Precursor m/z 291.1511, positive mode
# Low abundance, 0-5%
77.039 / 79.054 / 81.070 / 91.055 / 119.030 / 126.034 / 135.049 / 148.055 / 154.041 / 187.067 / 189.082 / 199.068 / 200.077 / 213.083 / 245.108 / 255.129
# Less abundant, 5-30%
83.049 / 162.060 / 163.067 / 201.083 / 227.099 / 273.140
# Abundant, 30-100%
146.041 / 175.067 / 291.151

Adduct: [M+H]+
Neutral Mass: 290.1431
Candidate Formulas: C18H23ClO (+0.3 ppm), C16H19FN2O2 (+2.6 ppm), C15H24ClFO2 (-3.7 ppm), C9H16F2N8O (+8.0 ppm), C11H22N4O3S (+8.8 ppm); 20 CHNOPSFCl formulas within 10 ppm
Formula: C16H19FN2O2
Fragments: 273.140 C16H18FN2O+; 201.083 C12H10FN2+; 175.067 C10H8FN2+; 163.067 C9H8FN2+; 146.041 C9H5FN+
Neutral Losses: H2O (water) to 273.140
Smiles: c1c(F)ccc2ccc(NCC(O)C3CCOCC3)nc12
Instrument: Bruker timsTOF Pro 2
Collision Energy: 20/40/60 eV combined
Ccs: 168.1
